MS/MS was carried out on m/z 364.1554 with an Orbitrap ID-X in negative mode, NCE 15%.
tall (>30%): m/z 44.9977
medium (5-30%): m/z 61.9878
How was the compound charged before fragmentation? [M+HCOO]-
Candidate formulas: C21H21NO2 (-0.1 ppm), C13H23ClFN5O (-1.0 ppm), C11H19F2N7O2 (+1.2 ppm), C14H21N7S (-2.2 ppm), C14H18FN7O (+4.7 ppm); 16 CHNOPSFCl formulas within 5 ppm
Which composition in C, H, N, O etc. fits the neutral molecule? C21H21NO2
Best-matching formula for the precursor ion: C22H22NO4-
Annotation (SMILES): c1c(COc2ccc3ccccc3c2)cccc1C(=O)NCCC
